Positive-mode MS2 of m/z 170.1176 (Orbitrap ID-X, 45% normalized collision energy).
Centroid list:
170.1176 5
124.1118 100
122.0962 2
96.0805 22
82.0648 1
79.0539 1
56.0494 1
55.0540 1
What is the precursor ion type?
[M+H]+
So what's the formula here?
C9H15NO2
Structure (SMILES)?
O=C(O)C1CCCC2CCCN21
